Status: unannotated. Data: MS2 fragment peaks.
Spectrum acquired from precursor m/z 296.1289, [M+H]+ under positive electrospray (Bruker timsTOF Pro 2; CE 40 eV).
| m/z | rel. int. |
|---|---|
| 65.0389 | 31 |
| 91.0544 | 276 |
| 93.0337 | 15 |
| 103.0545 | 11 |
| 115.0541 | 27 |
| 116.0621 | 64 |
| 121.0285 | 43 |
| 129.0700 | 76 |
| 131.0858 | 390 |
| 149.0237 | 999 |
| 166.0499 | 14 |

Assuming [M+H]+, subtracting the adduct gives 296.1289 - 1.0073 = 295.1216 Da for the neutral.
Candidate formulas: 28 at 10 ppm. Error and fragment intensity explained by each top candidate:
C11H17N7OS +0.3 ppm, 97%
C15H18FNO4 -1.2 ppm, 100%
C18H17NO3 +2.6 ppm, 100%
C15H21NO3S -8.8 ppm, 100%
Tied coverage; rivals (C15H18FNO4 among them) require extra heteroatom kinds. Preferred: C18H17NO3, +2.6 ppm, RDBE 11.
The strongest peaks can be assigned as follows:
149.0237 C8H5O3+, loss of C10H13N
131.0858 C10H11+, loss of C8H7NO3
129.0700 C10H9+, loss of C8H9NO3
116.0621 C9H8+, loss of C9H10NO3
91.0544 C7H7+, loss of C11H11NO3; benzyl/tropylium
Correct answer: O=C(NCC1Cc2ccccc2C1)c1cccc2c1OCO2 with formula C18H17NO3
